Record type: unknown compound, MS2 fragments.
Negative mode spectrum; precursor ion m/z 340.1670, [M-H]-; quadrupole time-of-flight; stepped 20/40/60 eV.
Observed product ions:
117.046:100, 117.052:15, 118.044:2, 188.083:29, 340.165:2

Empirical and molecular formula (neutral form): C19H23N3O3. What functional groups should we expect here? ester; amide; methoxy; benzene ring; imidazole. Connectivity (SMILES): COC(=O)C1C2CCC(C2)C1NC(=O)CCn1cnc2ccccc21.
